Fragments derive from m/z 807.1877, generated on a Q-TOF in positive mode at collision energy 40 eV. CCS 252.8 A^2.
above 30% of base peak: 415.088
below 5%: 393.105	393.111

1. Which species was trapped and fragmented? [2M+Na]+
2. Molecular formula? C19H15F3N2O4
